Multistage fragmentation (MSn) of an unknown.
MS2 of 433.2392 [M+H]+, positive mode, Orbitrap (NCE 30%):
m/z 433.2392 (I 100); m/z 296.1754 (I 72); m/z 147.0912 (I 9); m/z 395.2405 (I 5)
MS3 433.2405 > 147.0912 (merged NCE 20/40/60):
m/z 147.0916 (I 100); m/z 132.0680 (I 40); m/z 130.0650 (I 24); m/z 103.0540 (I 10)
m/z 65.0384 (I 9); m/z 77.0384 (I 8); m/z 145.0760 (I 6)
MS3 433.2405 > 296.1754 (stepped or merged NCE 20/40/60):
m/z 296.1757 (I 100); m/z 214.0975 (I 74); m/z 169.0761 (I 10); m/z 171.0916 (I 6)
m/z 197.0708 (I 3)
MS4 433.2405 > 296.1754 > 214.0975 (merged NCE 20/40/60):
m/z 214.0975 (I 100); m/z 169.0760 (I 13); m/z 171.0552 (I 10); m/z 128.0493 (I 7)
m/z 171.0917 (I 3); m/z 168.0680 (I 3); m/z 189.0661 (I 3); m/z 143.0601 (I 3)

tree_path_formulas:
C26H30FN4O+ -(C17H19FN2O)-> C9H11N2+
C26H30FN4O+ -(C8H8FN)-> C18H22N3O+ -(C6H10)-> C12H12N3O+
FORMULA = C26H29FN4O
SMILES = O=C(NC1CCCCC1)c1ccc2ccnc(N3CCN(c4ccccc4F)CC3)c2c1
